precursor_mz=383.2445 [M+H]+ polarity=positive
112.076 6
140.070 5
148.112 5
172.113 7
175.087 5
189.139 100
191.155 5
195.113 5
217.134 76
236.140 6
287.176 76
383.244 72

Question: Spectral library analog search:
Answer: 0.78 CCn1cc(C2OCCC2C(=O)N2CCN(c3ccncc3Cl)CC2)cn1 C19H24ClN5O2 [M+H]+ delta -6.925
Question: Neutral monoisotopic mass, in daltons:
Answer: 382.2369
Question: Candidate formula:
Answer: C22H30N4O2
Question: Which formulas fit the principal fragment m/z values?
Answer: 287.176 C17H23N2O2+; 236.140 C12H18N3O2+; 217.134 C13H17N2O+; 191.155 C12H19N2+; 189.139 C12H17N2+; 172.113 C12H14N+; 148.112 C10H14N+; 112.076 C6H10NO+
Question: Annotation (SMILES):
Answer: CCn1cc(C2OCCC2C(=O)N2CCN(C(C)C)c3ccccc3C2)cn1
Question: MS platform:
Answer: Bruker timsTOF Pro 2
Question: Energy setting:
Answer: 20 eV
Question: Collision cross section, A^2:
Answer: 187.0
